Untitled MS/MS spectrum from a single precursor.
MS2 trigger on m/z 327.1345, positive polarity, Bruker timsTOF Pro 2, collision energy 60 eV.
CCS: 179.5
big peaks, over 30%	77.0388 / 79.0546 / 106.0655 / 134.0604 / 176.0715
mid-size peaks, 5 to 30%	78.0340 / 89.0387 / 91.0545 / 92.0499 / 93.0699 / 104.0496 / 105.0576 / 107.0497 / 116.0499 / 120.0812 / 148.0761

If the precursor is [M+H]+, then M = 327.1345 - 1.0073 = 326.1272 Da.
Only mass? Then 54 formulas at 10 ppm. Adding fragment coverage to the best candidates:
C11H18N8O2S -0.4 ppm, 100%
C18H18N2O4 +1.7 ppm, 100%
C15H19FN2O5 -1.8 ppm, 100%
C13H19ClN6O2 +4.4 ppm, 100%
Coverage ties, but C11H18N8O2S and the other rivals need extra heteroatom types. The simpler C18H18N2O4 is right (+1.7 ppm; RDBE 11).
Annotated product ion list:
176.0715 C10H10NO2+, loss of C8H9NO2
134.0604 C8H8NO+, loss of C10H11NO3
106.0655 C7H8N+, loss of C11H11NO4
91.0545 C7H7+, loss of C11H12N2O4; benzyl/tropylium
89.0387 C7H5+, loss of C11H14N2O4
79.0546 C6H7+, loss of C12H12N2O4
77.0388 C6H5+, loss of C12H14N2O4; phenyl
Putative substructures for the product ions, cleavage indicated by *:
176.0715 *C(=O)c1cc2c([nH]c1=O)CCCC2
134.0604 *Cc1cccc(C(N)=O)c1
91.0545 *Cc1cccc(*)c1
89.0387 *Cc1cccc(*)c1
Candidate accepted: NC(=O)c1cccc(COC(=O)c2cc3c([nH]c2=O)CCCC3)c1, C18H18N2O4.
